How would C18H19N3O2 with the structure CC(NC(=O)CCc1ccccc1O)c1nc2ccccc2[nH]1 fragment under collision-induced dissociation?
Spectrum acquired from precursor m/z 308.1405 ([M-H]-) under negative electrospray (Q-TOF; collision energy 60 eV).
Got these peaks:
Strong (>30%): 117.0460 [C7H5N2-] 143.0611 [C9H7N2-] 160.0873 [C9H10N3-]. Medium (5-30%): 119.0511 [C8H7O-] 147.0448 [C9H7O2-]. Weak (<5%): 106.0427 116.0518 [C8H6N-] 141.0455 [C9H5N2-].
Ion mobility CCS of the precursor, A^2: 173.6
